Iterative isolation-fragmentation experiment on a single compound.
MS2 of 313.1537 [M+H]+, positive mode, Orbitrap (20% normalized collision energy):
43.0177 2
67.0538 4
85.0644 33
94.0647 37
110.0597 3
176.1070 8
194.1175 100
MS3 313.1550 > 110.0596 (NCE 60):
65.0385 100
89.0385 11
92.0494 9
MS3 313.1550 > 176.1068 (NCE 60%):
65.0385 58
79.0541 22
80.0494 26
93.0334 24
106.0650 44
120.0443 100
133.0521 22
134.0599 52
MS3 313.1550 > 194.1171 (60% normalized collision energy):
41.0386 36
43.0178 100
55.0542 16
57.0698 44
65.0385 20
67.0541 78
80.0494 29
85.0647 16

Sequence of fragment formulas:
C18H21N2O3+ -(C12H13NO2)-> C6H8NO+
C18H21N2O3+ -(C7H7NO2)-> C11H14NO+
C18H21N2O3+ -(C7H5NO)-> C11H16NO2+
So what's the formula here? C18H20N2O3. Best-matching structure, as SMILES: O=C(Nc1ccccc1)Nc1ccccc1OCC1CCCO1.
